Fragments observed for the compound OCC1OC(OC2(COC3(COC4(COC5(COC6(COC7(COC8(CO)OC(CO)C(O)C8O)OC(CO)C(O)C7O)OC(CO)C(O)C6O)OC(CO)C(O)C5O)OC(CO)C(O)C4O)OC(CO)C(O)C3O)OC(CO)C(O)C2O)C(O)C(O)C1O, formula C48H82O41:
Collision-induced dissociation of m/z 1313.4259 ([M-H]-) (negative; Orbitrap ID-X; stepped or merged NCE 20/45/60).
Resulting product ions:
mz,intensity
89.0238,999
179.0554,924
101.0236,891
71.0132,724
113.0237,534
